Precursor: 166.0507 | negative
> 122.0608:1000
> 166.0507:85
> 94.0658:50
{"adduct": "[M-H]-", "formula": "C8H9NO3", "fragments": "122.0608 C7H8NO-; 94.0658 C6H8N-", "smiles": "CCc1cc(C(=O)O)cc(=O)[nH]1", "instrument": "Orbitrap ID-X", "collision_energy": "NCE 20"}
